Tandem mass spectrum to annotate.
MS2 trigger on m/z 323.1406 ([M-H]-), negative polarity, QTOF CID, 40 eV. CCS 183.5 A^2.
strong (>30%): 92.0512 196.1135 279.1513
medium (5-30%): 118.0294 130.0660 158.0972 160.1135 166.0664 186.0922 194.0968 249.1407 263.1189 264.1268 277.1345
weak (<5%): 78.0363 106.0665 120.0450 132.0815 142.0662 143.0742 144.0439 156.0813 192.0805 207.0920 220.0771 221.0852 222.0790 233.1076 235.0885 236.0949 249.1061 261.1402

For [M-H]- the neutral molecule weighs 323.1406 + 1.0073 = 324.1479.
Got 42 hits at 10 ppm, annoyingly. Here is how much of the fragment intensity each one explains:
C19H20N2O3 +1.5 ppm, 100%
C9H18F2N8O3 +2.7 ppm, 94%
C13H21N6O2P +4.7 ppm, 98%
C12H17FN8O2 +6.3 ppm, 99%
Tied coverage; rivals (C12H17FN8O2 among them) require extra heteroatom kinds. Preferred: C19H20N2O3, +1.5 ppm, RDBE 11.
Explaining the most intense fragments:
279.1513 C18H19N2O-, loss of carbon dioxide (CO2)
277.1345 C18H17N2O-, loss of formic acid (or H2O + CO) (CH2O2)
264.1268 C17H16N2O-, loss of C2H3O2
130.0660 C9H8N-, loss of C10H11NO3
92.0512 C6H6N-, loss of C13H13NO3
These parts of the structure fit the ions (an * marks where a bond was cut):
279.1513 *c1cncc(C(=O)N2CCCC(C)c3ccccc32)c1C
277.1345 *c1cncc(C(=O)N2CCCC(C)c3ccccc32)c1C
92.0512 *c1cncc(*)c1C
Our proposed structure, Cc1c(C(=O)O)cncc1C(=O)N1CCCC(C)c2ccccc21, matches the formula C19H20N2O3.
Stereo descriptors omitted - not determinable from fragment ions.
